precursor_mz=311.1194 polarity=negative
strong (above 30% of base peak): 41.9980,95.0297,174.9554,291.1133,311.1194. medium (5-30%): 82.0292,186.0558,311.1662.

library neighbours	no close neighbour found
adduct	[M-H]-
formula	C18H17FN2O2
fragments	291.1133 C18H15N2O2-; 95.0297 C6H4F-; 41.9980 CNO-
smiles	O=C(NCC1CC(=O)N(c2ccccc2)C1)c1ccccc1F
instrument	Orbitrap ID-X
collision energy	20% (normalized)
